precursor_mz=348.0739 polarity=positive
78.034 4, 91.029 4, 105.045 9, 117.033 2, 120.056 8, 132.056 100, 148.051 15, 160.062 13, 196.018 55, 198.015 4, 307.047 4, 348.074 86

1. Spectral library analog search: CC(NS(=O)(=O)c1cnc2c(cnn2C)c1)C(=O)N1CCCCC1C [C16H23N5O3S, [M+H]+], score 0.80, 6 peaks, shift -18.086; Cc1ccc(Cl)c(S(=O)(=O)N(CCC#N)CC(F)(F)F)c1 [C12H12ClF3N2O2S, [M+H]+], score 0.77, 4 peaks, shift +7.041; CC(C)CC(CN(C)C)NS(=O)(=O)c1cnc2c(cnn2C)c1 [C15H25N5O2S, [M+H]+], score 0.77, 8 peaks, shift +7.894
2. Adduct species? [M+H]+
3. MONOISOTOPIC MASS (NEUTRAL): 347.0664
4. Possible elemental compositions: C14H10FN5O5 (+0.1 ppm), C12H12F3N5O2S (+0.7 ppm), C10H20ClFN3O3PS (+8.8 ppm), C7H10ClF4N9O (+9.6 ppm); 97 CHNOPSFCl formulas within 10 ppm
5. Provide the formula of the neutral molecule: C12H12F3N5O2S
6. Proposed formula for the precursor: C12H13F3N5O2S+
7. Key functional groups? nitrile; sulfonamide; pyridine; pyrazole; trifluoromethyl
8. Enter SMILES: Cn1ncc2cc(S(=O)(=O)N(CCC#N)CC(F)(F)F)cnc21
9. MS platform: Bruker timsTOF Pro 2
10. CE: 20/40/60 eV combined
11. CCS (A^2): 166.1
